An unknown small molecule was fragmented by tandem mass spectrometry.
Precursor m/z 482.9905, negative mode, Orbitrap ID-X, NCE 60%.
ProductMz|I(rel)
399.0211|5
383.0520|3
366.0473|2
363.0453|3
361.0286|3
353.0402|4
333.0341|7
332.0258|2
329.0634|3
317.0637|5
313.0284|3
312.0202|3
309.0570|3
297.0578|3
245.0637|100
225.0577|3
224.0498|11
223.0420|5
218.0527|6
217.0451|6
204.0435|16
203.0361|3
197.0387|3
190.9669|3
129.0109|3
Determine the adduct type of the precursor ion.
[M-H]-
Calc. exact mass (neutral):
483.9975
Formula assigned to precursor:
C19H11Cl2F2N4O3S-
Annotate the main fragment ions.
245.0637 C12H7F2N4-; 225.0577 C12H6FN4-; 203.0361 C12H3N4-
Which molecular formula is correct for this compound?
C19H12Cl2F2N4O3S
Q: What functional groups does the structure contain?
alcohol; aniline nitrogen; sulfonamide; benzene ring; pyrimidine; aryl fluoride; aryl chloride
Proposed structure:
Nc1ncc(C#Cc2c(F)ccc(NS(=O)(=O)c3cc(Cl)cc(CO)c3Cl)c2F)cn1
Identify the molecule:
GCN2-IN-6
